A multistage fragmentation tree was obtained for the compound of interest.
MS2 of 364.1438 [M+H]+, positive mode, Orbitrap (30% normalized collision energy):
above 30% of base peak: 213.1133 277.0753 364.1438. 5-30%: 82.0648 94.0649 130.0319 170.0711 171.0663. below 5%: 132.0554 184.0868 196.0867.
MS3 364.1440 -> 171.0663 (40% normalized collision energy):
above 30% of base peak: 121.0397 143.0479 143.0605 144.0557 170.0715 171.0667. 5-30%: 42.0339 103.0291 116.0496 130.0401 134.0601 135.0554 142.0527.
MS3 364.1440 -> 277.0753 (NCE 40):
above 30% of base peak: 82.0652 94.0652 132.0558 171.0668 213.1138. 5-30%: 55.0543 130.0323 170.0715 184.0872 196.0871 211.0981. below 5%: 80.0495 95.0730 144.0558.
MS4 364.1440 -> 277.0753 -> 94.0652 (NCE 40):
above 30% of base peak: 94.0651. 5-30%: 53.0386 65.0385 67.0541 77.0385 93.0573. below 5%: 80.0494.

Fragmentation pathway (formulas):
C16H22N5O3S+ -(C4H9NO)-> C12H13N4O2S+ -(C6H5N3O2S)-> C6H8N+
Formula	C16H21N5O3S
Smiles	N#Cc1ccc(N2CC3CCN(S(=O)(=O)N4CCOCC4)C3C2)nc1
